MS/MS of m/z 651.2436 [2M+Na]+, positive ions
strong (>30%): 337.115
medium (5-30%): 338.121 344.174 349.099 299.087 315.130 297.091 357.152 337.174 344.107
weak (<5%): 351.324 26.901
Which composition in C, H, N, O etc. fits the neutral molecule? C17H18N2O4
MS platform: Bruker timsTOF Pro 2
Which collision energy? 20 eV
CCS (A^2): 247.0
